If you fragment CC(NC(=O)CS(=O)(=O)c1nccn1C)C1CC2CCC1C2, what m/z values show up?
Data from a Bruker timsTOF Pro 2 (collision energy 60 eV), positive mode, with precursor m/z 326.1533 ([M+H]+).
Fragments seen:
+++ (> 30 %)	79.0544 81.0702 145.0068
++ (5–30 %)	67.0546 77.0391 81.0447 82.0528 83.0604 95.0610 97.0397 187.0175
+ (≤ 5 %)	65.0384 98.0478 123.0558 123.1173 129.0119 161.0376
